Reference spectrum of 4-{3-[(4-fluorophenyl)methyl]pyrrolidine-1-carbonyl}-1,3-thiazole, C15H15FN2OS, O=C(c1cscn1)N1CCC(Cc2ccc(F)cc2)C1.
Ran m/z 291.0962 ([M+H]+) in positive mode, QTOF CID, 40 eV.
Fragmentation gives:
peaks = [
    (83.991, 7),
    (109.046, 7),
    (111.986, 100)
]
CCS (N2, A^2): 161.5
